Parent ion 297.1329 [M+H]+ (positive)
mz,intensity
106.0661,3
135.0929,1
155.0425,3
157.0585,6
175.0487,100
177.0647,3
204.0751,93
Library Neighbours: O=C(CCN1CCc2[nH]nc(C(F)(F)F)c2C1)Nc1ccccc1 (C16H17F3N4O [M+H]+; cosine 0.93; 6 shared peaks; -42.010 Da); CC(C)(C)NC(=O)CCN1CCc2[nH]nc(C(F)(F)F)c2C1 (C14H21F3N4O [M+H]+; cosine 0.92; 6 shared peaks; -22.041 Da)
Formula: C14H15F3N4
Fragments: 204.0751 C8H9F3N3+, 175.0487 C7H6F3N2+, 157.0585 C7H7F2N2+, 155.0425 C7H5F2N2+
Smiles: FC(F)(F)c1n[nH]c2c1CN(CCc1ccccn1)CC2
Name: 2-{2-[3-(trifluoromethyl)-1H,4H,5H,6H,7H-pyrazolo[4,3-c]pyridin-5-yl]ethyl}pyridine
Instrument: Bruker timsTOF Pro 2
Collision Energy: 40 eV
Ccs: 163.5
